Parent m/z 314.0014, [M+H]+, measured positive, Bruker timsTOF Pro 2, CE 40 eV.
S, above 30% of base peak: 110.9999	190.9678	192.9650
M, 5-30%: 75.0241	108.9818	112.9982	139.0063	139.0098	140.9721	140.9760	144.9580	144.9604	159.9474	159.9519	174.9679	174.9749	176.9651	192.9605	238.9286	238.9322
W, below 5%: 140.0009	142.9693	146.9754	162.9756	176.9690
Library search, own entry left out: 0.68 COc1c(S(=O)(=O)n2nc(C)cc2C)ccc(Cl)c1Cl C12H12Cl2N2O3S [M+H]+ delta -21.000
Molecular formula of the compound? C10H13Cl2NO4S
Identify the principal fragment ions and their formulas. 238.9322 C7H5Cl2O3S+, 144.9604 C6H3Cl2+, 110.9999 C6H4Cl+
Notes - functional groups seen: alcohol; methoxy; sulfonamide; benzene ring; aryl chloride
Deduced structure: O=S(=O)(NCC(C)O)c1ccc(Cl)c(Cl)c1OC
Chemical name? 3,4-dichloro-N-(2-hydroxypropyl)-2-methoxybenzene-1-sulfonamide
